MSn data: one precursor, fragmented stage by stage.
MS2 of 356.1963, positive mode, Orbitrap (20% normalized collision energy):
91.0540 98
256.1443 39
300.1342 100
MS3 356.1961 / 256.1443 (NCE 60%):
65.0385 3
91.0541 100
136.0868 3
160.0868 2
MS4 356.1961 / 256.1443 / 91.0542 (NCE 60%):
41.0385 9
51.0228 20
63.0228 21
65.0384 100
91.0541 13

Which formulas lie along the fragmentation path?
C20H26N3O3+, minus C5H8O2 gives C15H18N3O+, minus C8H11N3O gives C7H7+
adduct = [M+H]+
formula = C20H25N3O3
smiles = CC(C)(C)n1nc(C2CCC(=O)C2)cc1NC(=O)OCc1ccccc1
